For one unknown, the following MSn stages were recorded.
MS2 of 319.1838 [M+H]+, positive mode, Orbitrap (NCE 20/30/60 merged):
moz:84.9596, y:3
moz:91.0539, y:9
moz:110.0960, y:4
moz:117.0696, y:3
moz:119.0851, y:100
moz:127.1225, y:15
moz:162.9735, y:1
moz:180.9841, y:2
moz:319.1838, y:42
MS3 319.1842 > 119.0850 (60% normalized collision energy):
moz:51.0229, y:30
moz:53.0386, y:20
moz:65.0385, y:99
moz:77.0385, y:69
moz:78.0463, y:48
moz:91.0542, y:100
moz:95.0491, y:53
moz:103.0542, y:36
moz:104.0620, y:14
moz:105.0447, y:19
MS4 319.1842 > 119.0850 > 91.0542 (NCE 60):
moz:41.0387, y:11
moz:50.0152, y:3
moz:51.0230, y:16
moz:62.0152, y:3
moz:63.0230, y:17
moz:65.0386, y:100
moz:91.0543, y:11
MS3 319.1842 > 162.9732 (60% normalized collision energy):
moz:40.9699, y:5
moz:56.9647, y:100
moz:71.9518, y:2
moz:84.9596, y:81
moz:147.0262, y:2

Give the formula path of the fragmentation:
C18H27N2OS+ -(C9H16N2OS)-> C9H11+ -(C2H4)-> C7H7+
{"formula": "C18H26N2OS", "smiles": "Cc1cc(C)cc(CSCC(=O)NN=C2CCCCCC2)c1"}
